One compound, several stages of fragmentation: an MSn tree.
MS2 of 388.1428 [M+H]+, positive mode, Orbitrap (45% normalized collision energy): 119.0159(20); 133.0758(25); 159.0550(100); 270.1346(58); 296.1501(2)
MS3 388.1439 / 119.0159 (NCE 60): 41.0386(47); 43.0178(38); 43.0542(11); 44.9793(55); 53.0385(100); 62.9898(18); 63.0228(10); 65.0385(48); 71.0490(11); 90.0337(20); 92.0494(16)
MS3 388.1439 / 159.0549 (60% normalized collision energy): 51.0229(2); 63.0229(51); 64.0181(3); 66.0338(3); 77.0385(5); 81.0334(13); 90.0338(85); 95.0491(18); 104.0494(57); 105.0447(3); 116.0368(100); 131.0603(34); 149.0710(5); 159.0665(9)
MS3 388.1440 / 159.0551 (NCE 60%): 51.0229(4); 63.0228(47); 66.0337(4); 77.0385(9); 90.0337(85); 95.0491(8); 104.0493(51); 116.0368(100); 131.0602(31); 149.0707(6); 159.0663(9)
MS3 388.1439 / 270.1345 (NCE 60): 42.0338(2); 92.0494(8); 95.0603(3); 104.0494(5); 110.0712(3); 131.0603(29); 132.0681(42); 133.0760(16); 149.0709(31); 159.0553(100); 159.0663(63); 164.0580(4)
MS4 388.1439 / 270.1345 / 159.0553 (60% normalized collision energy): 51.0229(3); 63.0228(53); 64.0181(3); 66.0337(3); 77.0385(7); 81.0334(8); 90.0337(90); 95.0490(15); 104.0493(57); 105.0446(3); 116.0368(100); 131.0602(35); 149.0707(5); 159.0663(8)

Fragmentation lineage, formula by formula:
C18H22N5O3S+, minus C14H15N5O gives C4H7O2S+
C18H22N5O3S+, minus C9H15N3O2S gives C9H7N2O+
C18H22N5O3S+, minus C4H6O2S gives C14H16N5O+, minus C5H9N3 gives C9H7N2O+
MolecularFormula:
C18H21N5O3S
Best-matching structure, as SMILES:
Cc1nn(C2CCS(=O)(=O)C2)c(C)c1NC(=O)c1ccc2c(c1)ncn2C
